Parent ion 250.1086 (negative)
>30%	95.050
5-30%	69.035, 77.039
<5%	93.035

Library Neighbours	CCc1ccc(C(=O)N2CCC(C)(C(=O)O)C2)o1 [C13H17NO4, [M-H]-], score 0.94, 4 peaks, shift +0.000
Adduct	[M-H]-
Neutral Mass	251.1158
Candidate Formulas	C13H17NO4 (+0.5 ppm), C11H19F2NOS (+1.3 ppm), C8H18ClN5O2 (+3.9 ppm), C11H22FNS2 (-7.5 ppm); 9 CHNOPSFCl formulas within 10 ppm
Formula	C13H17NO4
Fragments	95.050 C6H7O-, 77.039 C6H5-, 69.035 C4H5O-
Smiles	CCc1ccc(C(=O)N2CCCC(C(=O)O)C2)o1
Name	1-(5-ethylfuran-2-carbonyl)piperidine-3-carboxylic acid
Instrument	Bruker timsTOF Pro 2
Collision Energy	60 eV
Ccs	164.2
